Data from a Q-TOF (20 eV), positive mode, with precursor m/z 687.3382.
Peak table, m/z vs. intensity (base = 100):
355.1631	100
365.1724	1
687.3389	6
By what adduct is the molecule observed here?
[2M+Na]+
Determine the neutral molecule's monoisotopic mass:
332.1736
So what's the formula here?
C18H24N2O4
